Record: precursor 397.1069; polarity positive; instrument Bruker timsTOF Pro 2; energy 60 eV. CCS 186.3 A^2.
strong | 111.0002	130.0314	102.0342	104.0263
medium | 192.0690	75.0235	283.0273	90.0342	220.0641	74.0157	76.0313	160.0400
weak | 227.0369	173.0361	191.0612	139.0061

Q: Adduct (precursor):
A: [M+H]+
Q: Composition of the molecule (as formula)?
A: C20H17ClN4O3
Q: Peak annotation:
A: 283.0273 C15H8ClN2O2+; 192.0690 C13H8N2+; 111.0002 C6H4Cl+; 102.0342 C7H4N+; 75.0235 C6H3+
Q: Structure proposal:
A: CNC(=O)C1CN(C(=O)c2ccccc2-c2nc(-c3cccc(Cl)c3)no2)C1
Q: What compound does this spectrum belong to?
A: 1-{2-[3-(3-chlorophenyl)-1,2,4-oxadiazol-5-yl]benzoyl}-N-methylazetidine-3-carboxamide
